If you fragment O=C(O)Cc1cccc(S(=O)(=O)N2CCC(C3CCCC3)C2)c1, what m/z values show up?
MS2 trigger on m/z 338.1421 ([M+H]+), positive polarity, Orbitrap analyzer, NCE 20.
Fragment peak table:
- Dominant (over 30%): 138.1273 [C9H16N+] / 338.1418 [C17H24NO4S+]
- Intermediate (5 to 30%): 81.0695 [C6H9+] / 123.1165 [C9H15+] / 228.0323 [C9H10NO4S+]
- Minor (up to 5%): 67.0538 [C5H7+] / 71.0726 [C4H9N+] / 139.1353 [C9H17N+] / 171.0107 [C7H7O3S+] / 217.0159 / 235.0270 / 292.1368 [C16H22NO2S+]
